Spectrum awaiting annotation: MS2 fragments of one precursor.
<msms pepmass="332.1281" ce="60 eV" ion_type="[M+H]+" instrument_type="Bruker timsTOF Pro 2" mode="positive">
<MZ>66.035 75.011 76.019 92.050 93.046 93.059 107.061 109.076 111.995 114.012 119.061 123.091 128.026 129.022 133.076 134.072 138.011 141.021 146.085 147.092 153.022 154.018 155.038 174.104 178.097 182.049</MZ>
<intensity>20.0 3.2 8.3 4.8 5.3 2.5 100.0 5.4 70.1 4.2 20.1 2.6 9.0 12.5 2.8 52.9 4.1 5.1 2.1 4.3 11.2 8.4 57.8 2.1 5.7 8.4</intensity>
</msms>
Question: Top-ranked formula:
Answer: C16H18ClN5O
Question: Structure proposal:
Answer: Cc1cc(C(=O)N2CCN(c3ccc(Cl)cn3)CC2)nc(C)n1
